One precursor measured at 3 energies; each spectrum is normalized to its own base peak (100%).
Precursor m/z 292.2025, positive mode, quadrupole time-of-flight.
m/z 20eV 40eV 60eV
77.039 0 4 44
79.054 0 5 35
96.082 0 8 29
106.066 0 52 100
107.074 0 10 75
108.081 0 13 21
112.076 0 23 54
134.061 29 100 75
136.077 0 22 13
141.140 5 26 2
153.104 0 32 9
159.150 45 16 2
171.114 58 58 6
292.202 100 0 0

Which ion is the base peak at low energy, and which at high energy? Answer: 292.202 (C16H26N3O2+) and 106.066 (C7H8N+), respectively.
Adduct: [M+H]+
Fragments: 171.114 C8H15N2O2+, 159.150 C8H19N2O+, 153.104 C8H13N2O+, 141.140 C8H17N2+, 136.077 C8H10NO+, 134.061 C8H8NO+, 112.076 C6H10NO+, 108.081 C7H10N+
Formula: C16H25N3O2
Smiles: OC(CC)CN1CCN(C(=O)Cc2ccc(C)nc2)CC1
